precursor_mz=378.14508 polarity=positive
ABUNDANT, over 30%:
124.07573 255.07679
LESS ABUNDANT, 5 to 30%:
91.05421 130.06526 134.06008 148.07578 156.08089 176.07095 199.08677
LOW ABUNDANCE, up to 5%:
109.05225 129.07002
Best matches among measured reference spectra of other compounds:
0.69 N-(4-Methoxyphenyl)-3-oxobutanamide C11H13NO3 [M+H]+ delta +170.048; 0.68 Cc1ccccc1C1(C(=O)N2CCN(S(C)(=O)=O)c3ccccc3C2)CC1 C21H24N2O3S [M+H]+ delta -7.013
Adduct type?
[M+H]+
Neutral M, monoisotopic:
377.1376
Molecular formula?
C21H19N3O4
Which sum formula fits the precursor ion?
C21H20N3O4+
Which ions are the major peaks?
255.07679 C14H11N2O3+; 148.07578 C9H10NO+; 124.07573 C7H10NO+
Which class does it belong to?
Carboxylic acids and derivatives / Amino acids, peptides, and analogues
Identify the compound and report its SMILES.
CN1C(=O)C(NC(=O)c2cc(Cc3ccccc3)on2)COc2ccccc21
Instrument:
Orbitrap ID-X
CE:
30% (normalized)
